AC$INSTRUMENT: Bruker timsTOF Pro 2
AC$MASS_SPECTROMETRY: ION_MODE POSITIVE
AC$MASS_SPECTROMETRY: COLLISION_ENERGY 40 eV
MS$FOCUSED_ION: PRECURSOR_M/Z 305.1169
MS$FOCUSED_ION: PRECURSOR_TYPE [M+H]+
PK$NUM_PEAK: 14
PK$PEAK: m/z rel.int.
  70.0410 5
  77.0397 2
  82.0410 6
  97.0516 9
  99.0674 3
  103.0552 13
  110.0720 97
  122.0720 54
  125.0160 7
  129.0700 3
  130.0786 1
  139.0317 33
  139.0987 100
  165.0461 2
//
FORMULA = C15H17ClN4O
SMILES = O=C(CCc1cccc(Cl)c1)NCc1nncn1C1CC1
